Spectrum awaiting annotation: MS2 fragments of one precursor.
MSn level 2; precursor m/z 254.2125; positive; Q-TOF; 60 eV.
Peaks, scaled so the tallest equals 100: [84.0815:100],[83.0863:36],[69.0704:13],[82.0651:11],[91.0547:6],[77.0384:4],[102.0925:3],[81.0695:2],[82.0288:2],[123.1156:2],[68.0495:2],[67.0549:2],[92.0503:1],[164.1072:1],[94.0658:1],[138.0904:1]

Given [M+H]+, one obtains M = 254.2125 - 1.0073 = 253.2052 Da.
The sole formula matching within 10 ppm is C15H27NO2, at +4.1 ppm with RDBE 3.
Candidate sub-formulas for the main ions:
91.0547 C7H7+, loss of C8H21NO2
84.0815 C5H10N+, loss of C10H18O2; tetrahydropyridinium (piperidine type)
83.0863 C6H11+, loss of C9H17NO2
82.0651 C5H8N+, loss of C10H20O2
77.0384 C6H5+, loss of C9H23NO2
69.0704 C5H9+, loss of C10H19NO2
Confirmed: CC1CC(C(=O)N2CCCC(O)C2)CC(C)(C)C1 (C15H27NO2).
